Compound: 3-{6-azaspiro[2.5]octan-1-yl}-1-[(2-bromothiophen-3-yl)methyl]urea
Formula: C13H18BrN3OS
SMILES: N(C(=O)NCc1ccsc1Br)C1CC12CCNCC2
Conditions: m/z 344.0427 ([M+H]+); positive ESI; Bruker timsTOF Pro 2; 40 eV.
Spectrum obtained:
Abundant (> 30 %): 110.0969,174.9217. Less abundant (5–30 %): 81.0707,82.0658,93.0706,95.0735,98.0967,153.1031. Low abundance (≤ 5 %): 68.0500,77.0392,79.0556,91.0547,94.0655,96.0823,108.0807.
